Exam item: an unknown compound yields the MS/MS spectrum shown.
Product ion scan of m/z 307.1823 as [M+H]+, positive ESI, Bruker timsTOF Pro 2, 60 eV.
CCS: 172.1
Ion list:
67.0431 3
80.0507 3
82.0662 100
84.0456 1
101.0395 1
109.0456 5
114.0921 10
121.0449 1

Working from [M+H]+: M = 307.1823 - 1.0073 = 306.1750 Da.
Candidate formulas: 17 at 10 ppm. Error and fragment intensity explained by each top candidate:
C14H24F2N2O3 -1.6 ppm, 99%
C17H23FN2O2 +2.2 ppm, 100%
C10H20F2N8O +7.2 ppm, 99%
Fragment-based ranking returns C17H23FN2O2; error = +2.2 ppm, RDBE = 7.
Interpreting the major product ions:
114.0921 C6H12NO+, loss of C11H12FNO
109.0456 C7H6F+, loss of C10H18N2O2; fluorobenzyl
82.0662 C5H8N+, loss of C12H16FNO2
Verdict: COC1CC(C(=O)NCC2(c3cccc(F)c3)CC2)N(C)C1 (formula C17H23FN2O2).
